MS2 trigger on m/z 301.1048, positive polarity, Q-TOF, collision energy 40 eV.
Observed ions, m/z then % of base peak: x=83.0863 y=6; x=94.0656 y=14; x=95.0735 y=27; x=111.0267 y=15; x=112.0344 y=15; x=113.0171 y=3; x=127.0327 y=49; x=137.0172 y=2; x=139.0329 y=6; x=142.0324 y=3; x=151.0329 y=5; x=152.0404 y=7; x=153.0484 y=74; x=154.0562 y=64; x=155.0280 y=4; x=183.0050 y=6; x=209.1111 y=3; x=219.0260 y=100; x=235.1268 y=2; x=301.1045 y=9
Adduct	[M+H]+
Neutral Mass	300.0966
Precursor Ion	C13H21N2O2S2+
Fragments	219.0260 C7H11N2O2S2+, 154.0562 C7H10N2S+, 153.0484 C7H9N2S+, 152.0404 C7H8N2S+, 127.0327 C5H7N2S+
Formula	C13H20N2O2S2
Rdbe	5
Groups	aniline nitrogen, thiazole
Smiles	O=S1(=O)CCC(c2csc(NC3CCCCC3)n2)C1
